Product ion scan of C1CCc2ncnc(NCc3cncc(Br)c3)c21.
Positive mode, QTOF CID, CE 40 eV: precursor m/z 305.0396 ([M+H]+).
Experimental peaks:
90.034(14%); 91.042(15%); 109.076(11%); 134.072(13%);
136.087(8%); 169.960(100%); 305.040(32%)
CCS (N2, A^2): 167.3
